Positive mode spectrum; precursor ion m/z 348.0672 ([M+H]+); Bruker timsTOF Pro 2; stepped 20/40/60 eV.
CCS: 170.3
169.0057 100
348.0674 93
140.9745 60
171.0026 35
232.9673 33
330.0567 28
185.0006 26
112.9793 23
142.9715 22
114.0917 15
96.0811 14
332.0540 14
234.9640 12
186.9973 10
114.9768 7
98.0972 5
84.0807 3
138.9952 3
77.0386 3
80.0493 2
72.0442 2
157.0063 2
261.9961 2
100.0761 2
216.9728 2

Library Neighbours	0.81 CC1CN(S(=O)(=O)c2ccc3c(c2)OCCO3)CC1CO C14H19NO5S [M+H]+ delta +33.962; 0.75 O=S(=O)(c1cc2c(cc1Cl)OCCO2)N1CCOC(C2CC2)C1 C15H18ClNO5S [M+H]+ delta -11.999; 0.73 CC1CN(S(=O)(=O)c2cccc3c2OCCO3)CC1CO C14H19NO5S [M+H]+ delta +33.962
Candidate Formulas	C14H18ClNO5S (+1.4 ppm), C12H14FN3O6S (+3.4 ppm), C23H9NO3 (+4.8 ppm), C10H9ClF3N9 (-6.4 ppm), C12H12ClF6N3 (-7.1 ppm); 103 CHNOPSFCl formulas within 10 ppm
Formula	C14H18ClNO5S
Diagnostic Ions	77.0386 = phenyl
Smiles	O=S(=O)(c1cc2c(cc1Cl)OCCO2)N1CC(C)C(CO)C1
